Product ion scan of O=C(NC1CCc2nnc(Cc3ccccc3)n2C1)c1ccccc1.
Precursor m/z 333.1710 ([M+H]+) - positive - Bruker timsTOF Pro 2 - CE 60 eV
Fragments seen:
+++, over 30%: 77.0393 [C6H5+] / 105.0340 [C7H5O+] / 134.0718 [C7H8N3+] | ++, 5 to 30%: 91.0547 [C7H7+] / 108.0562 [C5H6N3+] / 173.0957 / 212.1188 [C13H14N3+] / 186.1038 [C11H12N3+] / 96.0561 [C4H6N3+] / 78.0343 [C5H4N+] / 95.0484 / 80.0503 [C5H6N+] | +, up to 5%: 106.0657 [C7H8N+] / 104.0496 [C7H6N+] / 93.0454 [C5H5N2+] / 152.0818 / 79.0545 [C6H7+]
Collision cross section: 181.0
